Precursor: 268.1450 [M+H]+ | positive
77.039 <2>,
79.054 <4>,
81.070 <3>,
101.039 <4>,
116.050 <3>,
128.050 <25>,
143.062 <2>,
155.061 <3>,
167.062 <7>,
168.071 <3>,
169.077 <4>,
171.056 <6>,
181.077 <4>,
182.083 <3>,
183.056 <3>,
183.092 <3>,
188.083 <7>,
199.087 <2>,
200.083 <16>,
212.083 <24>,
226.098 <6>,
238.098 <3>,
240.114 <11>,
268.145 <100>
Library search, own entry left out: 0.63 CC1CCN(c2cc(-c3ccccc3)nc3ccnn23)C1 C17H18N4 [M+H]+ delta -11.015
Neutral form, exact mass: 267.1372
Candidate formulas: C16H17N3O (+2.1 ppm), C14H22NO2P (-4.1 ppm), C15H22ClNO (-4.7 ppm), C11H23FNO3P (-8.4 ppm), C12H23ClFNO2 (-9.0 ppm); 11 CHNOPSFCl formulas within 10 ppm
Which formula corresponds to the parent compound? C16H17N3O
Annotate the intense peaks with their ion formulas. 240.114 C14H14N3O+; 212.083 C12H10N3O+; 200.083 C11H10N3O+; 167.062 C11H7N2+; 128.050 C9H6N+
Resolved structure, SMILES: O=C(N)c1cc(N2CC3CCC3C2)nc2ccccc12
Instrument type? Bruker timsTOF Pro 2
Which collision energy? stepped 20/40/60 eV
CCS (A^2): 164.9
